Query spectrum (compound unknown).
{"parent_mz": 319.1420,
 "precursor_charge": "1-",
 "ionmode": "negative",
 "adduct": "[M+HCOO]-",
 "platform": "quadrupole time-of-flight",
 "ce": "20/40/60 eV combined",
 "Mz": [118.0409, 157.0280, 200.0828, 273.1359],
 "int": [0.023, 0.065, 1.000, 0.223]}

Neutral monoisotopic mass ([M+HCOO]-): 319.1420 - 44.9982 = 274.1438 Da
Accurate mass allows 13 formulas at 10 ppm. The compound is C14H18N4O2 (+3.0 ppm, 8 rings plus double bonds).
Identify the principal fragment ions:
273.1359 C14H17N4O2-, loss of formic acid from the adduct (CH2O2)
200.0828 C11H10N3O-, loss of C4H9NO3
Observed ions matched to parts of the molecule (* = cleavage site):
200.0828 *C1(O)CCCN(c2cccc(C#N)n2)C1
This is 2-[1-(6-cyanopyridin-2-yl)-3-hydroxypiperidin-3-yl]-N-methylacetamide (C14H18N4O2): CNC(=O)CC1(O)CCCN(c2cccc(C#N)n2)C1
